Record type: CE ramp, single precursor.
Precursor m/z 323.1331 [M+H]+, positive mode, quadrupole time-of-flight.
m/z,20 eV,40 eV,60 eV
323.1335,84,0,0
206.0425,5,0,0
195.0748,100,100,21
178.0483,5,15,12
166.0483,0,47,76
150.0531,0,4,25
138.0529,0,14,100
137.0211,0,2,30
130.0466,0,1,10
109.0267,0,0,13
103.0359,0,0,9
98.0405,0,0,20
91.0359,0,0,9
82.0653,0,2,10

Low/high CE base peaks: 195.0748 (C7H10F3N2O+) / 138.0529 (C5H7F3N+).
Note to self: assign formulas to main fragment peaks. 195.0748 C7H10F3N2O+; 178.0483 C7H7F3NO+; 166.0483 C6H7F3NO+; 150.0531 C6H7F3N+; 138.0529 C5H7F3N+; 137.0211 C5H4F3O+; 130.0466 C6H6F2N+; 109.0267 C4H4F3+
Which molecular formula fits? C12H17F3N4O3
Proposed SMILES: C1(C(N)=O)CN(CC(=O)N2CCNC(=O)C2)CC1C(F)(F)F
